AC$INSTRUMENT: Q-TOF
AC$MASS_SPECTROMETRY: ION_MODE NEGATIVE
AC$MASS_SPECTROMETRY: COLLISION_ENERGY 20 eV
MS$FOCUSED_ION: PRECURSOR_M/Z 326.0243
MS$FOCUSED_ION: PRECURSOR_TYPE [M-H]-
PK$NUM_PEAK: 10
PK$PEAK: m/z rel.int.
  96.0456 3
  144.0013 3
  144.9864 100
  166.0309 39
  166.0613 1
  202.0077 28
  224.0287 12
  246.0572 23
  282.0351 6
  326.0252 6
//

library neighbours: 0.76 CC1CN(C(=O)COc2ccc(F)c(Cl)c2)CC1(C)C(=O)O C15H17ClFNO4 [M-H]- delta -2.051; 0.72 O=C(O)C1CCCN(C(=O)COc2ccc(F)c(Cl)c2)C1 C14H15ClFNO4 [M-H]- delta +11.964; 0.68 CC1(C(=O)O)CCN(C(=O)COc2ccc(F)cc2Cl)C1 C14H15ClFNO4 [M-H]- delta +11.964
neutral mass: 327.0310
formula: C14H11ClFNO5
groups: carboxylic acid; amide; benzene ring; furan; aryl fluoride; aryl chloride
smiles: O=C(COc1ccc(F)cc1Cl)NCc1ccc(C(=O)O)o1
